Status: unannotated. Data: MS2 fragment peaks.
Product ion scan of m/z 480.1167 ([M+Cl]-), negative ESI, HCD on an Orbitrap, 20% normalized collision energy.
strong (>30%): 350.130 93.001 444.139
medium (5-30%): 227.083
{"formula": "C22H24FN3O4S", "smiles": "CCS(=O)(=O)N1CCCc2cc(NC(=O)C3CC(=O)N(c4ccc(F)cc4)C3)ccc21"}
